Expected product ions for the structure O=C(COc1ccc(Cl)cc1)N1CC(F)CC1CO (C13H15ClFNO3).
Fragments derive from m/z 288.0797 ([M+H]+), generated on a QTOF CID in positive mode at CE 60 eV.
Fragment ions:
67.0416 = 3 = C4H5N+
68.0499 = 12 = C4H6N+
74.0153 = 10 = C6H2+
75.0230 = 39 = C6H3+
77.0388 = 23 = C6H5+
80.0498 = 10 = C5H6N+
82.0654 = 16 = C5H8N+
84.0447 = 3 = C4H6NO+
88.0561 = 9 = C4H7FN+
100.0559 = 6 = C5H7FN+
101.0638 = 4 = C5H8FN+
102.0723 = 6 = C5H9FN+
110.0605 = 3 = C6H8NO+
111.0000 = 100 = C6H4Cl+
130.0671 = 15 = C6H9FNO+
